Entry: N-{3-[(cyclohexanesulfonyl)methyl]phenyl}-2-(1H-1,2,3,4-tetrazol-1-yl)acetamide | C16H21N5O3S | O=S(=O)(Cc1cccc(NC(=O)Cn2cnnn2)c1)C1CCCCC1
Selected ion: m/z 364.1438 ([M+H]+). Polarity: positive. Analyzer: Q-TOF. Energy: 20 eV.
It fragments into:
106.0655   60 C7H8N+ / 118.0654   113 C8H8N+ / 131.0612   171 / 159.0556   186 / 160.0876   495 / 161.0952   616 / 188.0827   282 / 189.0905   999 / 216.0884   77 C10H10N5O+ / 226.0647   57 / 236.0490   71 / 282.0660   110 C10H12N5O3S+ / 308.1430   180 / 321.1270   45 / 336.1397   69 / 364.1441   397 C16H22N5O3S+
